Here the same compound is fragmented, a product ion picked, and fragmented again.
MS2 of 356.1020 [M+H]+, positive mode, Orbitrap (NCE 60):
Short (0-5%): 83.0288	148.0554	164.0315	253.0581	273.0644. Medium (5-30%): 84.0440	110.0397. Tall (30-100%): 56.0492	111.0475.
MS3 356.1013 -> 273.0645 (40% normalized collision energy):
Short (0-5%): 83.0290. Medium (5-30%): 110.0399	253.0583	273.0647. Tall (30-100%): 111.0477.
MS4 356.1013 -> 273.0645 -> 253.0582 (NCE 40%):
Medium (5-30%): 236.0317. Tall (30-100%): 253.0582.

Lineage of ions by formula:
C16H14F4N3O2+ -(C4H5NO)-> C12H9F4N2O+ -(FH)-> C12H8F3N2O+
1. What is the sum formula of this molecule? C16H13F4N3O2
2. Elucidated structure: NC1(C(=O)Nc2ccc(Oc3ccc(C(F)(F)F)cn3)c(F)c2)CC1
